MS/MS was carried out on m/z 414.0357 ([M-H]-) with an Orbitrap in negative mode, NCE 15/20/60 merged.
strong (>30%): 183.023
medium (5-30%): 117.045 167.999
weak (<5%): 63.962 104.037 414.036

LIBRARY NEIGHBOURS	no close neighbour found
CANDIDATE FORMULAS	C16H10ClN7O5 (-0.5 ppm), C16H15ClF5NO2S (-0.6 ppm), C16H18ClN3O4S2 (+0.6 ppm), C16H13Cl2F2N5O2 (+3.7 ppm), C10H15Cl2N7O7 (+4.8 ppm); 128 CHNOPSFCl formulas within 5 ppm
FORMULA	C16H18ClN3O4S2
FRAGMENTS	183.023 C7H7N2O2S-; 117.045 C7H5N2-
RDBE	9
GROUPS	aniline nitrogen, sulfonamide, benzene ring, aryl chloride
SMILES	O=S(=O)(Cc1ccc(Cl)cc1)NCCN1c2ccccc2N(C)S1(=O)=O
